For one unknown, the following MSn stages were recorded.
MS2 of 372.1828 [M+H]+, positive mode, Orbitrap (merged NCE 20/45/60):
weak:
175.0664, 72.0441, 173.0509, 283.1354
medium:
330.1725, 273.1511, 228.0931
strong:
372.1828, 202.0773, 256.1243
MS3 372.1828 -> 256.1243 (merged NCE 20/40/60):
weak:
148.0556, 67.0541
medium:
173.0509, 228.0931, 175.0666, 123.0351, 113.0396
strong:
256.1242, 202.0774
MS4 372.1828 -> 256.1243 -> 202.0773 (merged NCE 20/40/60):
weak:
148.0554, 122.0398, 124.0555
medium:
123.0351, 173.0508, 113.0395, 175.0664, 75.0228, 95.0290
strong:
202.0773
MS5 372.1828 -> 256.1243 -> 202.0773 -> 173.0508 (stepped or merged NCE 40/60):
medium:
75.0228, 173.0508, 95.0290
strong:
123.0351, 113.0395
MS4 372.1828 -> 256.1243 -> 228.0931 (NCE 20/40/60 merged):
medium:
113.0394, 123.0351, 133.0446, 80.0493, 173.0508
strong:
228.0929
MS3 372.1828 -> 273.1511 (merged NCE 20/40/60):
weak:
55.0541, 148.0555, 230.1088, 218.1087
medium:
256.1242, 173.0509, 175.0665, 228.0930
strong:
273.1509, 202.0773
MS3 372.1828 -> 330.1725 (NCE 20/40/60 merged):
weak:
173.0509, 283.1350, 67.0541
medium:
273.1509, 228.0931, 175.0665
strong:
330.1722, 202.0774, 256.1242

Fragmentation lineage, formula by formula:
C19H23FN5O2+ -(C4H8N2O2)-> C15H15FN3+ -(C4H6)-> C11H9FN3+ -(CH3N)-> C10H6FN2+
C19H23FN5O2+ -(C4H8N2O2)-> C15H15FN3+ -(C2H4)-> C13H11FN3+
C19H23FN5O2+ -(C4H5NO2)-> C15H18FN4+
C19H23FN5O2+ -(C2H2O)-> C17H21FN5O+
1. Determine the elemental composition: C19H22FN5O2
2. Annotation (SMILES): CC(=O)NCC(=O)NC1CCN(c2ccc(-c3cccc(F)c3)nn2)CC1
